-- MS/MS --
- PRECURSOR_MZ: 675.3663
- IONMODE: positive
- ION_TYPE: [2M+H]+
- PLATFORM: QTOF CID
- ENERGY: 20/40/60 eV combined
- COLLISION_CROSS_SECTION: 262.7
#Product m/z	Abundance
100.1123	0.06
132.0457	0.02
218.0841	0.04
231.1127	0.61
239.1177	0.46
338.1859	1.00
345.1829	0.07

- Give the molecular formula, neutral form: C20H23N3O2
- Structure, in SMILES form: CN(C(=O)c1cccc(NCC(=O)NCC2CC2)c1)c1ccccc1
- State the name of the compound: 3-({[(cyclopropylmethyl)carbamoyl]methyl}amino)-N-methyl-N-phenylbenzamide
